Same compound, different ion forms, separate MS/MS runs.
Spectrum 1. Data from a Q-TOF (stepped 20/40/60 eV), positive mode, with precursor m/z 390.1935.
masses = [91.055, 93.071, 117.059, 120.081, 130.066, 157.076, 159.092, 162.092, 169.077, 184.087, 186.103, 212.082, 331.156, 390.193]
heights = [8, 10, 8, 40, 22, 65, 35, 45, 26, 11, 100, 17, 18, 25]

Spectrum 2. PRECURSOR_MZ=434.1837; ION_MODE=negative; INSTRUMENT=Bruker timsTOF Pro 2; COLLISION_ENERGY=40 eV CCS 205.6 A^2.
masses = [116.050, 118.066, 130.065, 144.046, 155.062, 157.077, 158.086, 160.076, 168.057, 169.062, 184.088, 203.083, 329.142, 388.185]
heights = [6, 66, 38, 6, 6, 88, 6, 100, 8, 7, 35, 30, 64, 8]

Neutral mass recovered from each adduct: 389.1862 from 390.1935 as [M+H]+; 389.1855 from 434.1837 as [M+HCOO]-.
{"formula": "C22H23N5O2", "fragments": "from the [M+H]+ precursor, 186.103 C11H12N3+, 162.092 C10H12NO+, 159.092 C10H11N2+, 157.076 C10H9N2+, 120.081 C8H10N+", "smiles": "CC(=O)NCc1ccc(CNC(=O)N2Cc3cnn(-c4ccccc4)c3C2)cc1"}
